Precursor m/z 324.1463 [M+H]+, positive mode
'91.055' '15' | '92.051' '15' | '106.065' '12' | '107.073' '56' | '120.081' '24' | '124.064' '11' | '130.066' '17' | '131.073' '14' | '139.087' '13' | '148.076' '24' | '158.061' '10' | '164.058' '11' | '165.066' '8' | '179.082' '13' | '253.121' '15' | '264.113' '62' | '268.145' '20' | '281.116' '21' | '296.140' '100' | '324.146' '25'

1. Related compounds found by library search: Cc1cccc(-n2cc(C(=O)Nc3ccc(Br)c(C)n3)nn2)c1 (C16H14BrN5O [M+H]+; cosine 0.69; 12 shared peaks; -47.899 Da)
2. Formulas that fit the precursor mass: C12H20F3N5S (-0.4 ppm), C17H17N5O2 (+2.5 ppm), C9H18F5N5O2 (+3.0 ppm), C12H17F4N5O (+6.5 ppm); 35 CHNOPSFCl formulas within 10 ppm
3. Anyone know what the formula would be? C17H17N5O2
4. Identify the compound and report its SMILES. COc1ccc(C)nc1NC(=O)c1cn(-c2cccc(C)c2)nn1
5. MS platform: Bruker timsTOF Pro 2
6. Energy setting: stepped 20/40/60 eV
7. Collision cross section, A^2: 181.8
